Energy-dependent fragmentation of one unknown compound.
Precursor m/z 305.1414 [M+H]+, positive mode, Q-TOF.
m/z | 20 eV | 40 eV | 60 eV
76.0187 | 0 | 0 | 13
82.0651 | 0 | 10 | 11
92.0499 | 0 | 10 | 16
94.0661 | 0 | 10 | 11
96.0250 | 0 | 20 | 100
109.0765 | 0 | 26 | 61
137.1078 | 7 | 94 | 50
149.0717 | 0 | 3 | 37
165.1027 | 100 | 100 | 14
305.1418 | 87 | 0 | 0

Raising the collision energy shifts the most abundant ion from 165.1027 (C9H13N2O+) to 96.0250 (C5H3FN+).
Annotate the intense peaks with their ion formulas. 165.1027 C9H13N2O+, 137.1078 C8H13N2+, 109.0765 C6H9N2+, 96.0250 C5H3FN+, 76.0187 C5H2N+. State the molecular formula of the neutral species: C15H17FN4O2. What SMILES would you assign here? CCc1n[nH]c(=O)c(CNC(=O)c2ccc(F)cn2)c1CC. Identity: N-[(5,6-diethyl-3-oxo-2,3-dihydropyridazin-4-yl)methyl]-5-fluoropyridine-2-carboxamide.
